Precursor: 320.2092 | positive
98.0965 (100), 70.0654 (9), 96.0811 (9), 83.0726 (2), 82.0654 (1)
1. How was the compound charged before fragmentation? [M+H]+
2. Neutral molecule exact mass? 319.2008
3. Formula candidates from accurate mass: C15H30ClN3O2 (-2.3 ppm), C16H25N5O2 (+3.4 ppm), C13H26F5N3 (-8.7 ppm); 12 CHNOPSFCl formulas within 10 ppm
4. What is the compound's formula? C16H25N5O2
5. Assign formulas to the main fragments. 98.0965 C6H12N+, 96.0811 C6H10N+, 70.0654 C4H8N+
6. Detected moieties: amide, methoxy, tertiary amine, piperidine, piperazine, pyrimidine
7. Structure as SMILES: COc1cnc(C(=O)N2CCN(C3CCCN(C)C3)CC2)nc1
8. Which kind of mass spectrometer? Bruker timsTOF Pro 2
9. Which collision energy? 60 eV
